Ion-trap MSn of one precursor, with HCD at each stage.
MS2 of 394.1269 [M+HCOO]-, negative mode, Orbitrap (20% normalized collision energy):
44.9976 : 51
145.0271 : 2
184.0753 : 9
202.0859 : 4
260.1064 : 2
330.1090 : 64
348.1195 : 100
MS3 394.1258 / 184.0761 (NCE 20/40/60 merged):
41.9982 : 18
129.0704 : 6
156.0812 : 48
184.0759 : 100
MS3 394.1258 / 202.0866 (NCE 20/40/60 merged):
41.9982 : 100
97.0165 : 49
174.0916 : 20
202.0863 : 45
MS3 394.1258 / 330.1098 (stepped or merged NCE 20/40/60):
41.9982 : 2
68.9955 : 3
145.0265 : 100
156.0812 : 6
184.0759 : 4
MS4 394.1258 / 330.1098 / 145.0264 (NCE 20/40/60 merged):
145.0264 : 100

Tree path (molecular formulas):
C20H19F3NO4-, minus C8H9F3O3 gives C12H10NO-
C20H19F3NO4-, minus C8H7F3O2 gives C12H12NO2-
C20H19F3NO4-, minus CH4O3 gives C19H15F3NO-, minus C12H11NO gives C7H4F3-
Formula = C19H18F3NO2
Smiles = O=C(NCC1(O)CCc2ccccc2C1)c1ccccc1C(F)(F)F
